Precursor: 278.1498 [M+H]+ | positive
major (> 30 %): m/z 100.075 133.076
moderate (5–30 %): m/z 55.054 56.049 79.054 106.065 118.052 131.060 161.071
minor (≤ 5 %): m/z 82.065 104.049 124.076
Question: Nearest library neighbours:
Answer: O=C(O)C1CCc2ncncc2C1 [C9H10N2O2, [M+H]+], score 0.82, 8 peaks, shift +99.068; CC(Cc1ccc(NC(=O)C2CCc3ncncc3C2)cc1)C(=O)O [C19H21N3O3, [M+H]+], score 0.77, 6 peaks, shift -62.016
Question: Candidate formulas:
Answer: C12H21F2N3S (+0.4 ppm), C14H19N3O3 (-0.4 ppm), C9H20ClN7O (+2.7 ppm), C8H20N7O2P (+3.3 ppm), C11H20FN3O4 (-4.5 ppm); 6 CHNOPSFCl formulas within 5 ppm
Question: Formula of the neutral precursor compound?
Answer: C14H19N3O3
Question: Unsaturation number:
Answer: 7
Question: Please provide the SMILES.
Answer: O=C(O)CCCCNC(=O)C1CCc2ncncc2C1
Question: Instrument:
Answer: Orbitrap ID-X
Question: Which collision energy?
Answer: NCE 60%
